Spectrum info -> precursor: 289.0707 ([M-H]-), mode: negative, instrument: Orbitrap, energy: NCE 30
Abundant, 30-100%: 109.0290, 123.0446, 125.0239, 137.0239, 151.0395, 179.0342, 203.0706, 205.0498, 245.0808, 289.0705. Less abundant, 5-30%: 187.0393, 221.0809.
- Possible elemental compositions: C8H17ClF2N4OS (0.0 ppm), C9H7FN10O (-3.0 ppm), C15H14O6 (-3.7 ppm); 24 CHNOPSFCl formulas within 5 ppm
- State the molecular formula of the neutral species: C15H14O6
- Any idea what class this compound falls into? Flavonoids / Flavans
- Natural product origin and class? Shikimates and Phenylpropanoids > Flavonoids > Flavan-3-ols
- Which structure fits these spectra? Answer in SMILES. Oc1cc(O)c2c(c1)OC(c1ccc(O)c(O)c1)C(O)C2
- Reported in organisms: Camellia sinensis, Vitis vinifera, Malus pumila, among others
